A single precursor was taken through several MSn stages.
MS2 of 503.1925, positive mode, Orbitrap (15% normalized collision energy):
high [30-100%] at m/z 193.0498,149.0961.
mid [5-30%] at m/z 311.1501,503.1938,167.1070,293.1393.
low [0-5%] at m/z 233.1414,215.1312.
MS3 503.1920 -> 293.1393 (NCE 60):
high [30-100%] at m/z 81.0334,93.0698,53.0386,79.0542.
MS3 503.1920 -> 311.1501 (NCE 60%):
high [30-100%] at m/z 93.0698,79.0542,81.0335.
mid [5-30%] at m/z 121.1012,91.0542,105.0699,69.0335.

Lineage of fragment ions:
C26H31O10+ -(C10H10O5)-> C16H21O5+
C26H31O10+ -(C10H8O4)-> C16H23O6+
adduct	[M+H-H2O]+
formula	C26H32O11
class	Lipids and lipid-like molecules / Saccharolipids
np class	Polyketides / Chromanes / Chromones
smiles	Cc1cc(=O)c2c(O)cc(OC3OC(COC(=O)C4=CCC(C(C)(C)O)CC4)C(O)C(O)C3O)cc2o1
name	cypellocarpin C
main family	Myrtaceae
